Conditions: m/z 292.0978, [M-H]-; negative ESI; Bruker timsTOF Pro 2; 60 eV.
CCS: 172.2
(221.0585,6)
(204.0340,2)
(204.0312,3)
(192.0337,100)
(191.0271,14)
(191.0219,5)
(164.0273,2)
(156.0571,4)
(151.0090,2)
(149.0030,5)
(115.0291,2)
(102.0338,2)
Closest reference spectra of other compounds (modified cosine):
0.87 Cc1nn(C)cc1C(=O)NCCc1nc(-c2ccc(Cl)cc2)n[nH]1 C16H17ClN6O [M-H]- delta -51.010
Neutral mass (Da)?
293.1043
Formulas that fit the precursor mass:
C10H17ClFN5O2 (-1.4 ppm), C13H16ClN5O (+2.5 ppm), C11H21ClN3O2P (-3.1 ppm), C11H12FN7O2 (+4.9 ppm), C8H16ClF4N5 (+7.0 ppm); 33 CHNOPSFCl formulas within 10 ppm
Provide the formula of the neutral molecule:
C13H16ClN5O
Precursor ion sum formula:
C13H15ClN5O-
Note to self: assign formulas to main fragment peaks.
221.0585 C10H10ClN4-; 192.0337 C9H7ClN3-; 156.0571 C9H6N3-
Give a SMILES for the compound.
CCNC(=O)NCCc1nc(-c2ccc(Cl)cc2)n[nH]1
